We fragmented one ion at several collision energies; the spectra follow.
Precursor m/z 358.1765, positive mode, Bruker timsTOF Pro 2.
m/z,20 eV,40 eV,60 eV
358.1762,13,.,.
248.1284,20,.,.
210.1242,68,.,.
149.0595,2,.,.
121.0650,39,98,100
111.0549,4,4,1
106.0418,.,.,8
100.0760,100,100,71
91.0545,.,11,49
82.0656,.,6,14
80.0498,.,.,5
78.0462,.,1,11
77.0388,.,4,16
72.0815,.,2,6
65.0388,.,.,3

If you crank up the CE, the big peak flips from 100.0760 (C5H10NO+) to 121.0650 (C8H9O+).
adduct	[M+H]+
fragments	248.1284 C14H18NO3+; 210.1242 C10H16N3O2+; 121.0650 C8H9O+; 100.0760 C5H10NO+; 91.0545 C7H7+; 82.0656 C5H8N+; 78.0462 C6H6+; 77.0388 C6H5+
formula	C19H23N3O4
smiles	COc1cccc(CC(=O)N2CCOC(C)C2c2nc(C3CC3)no2)c1
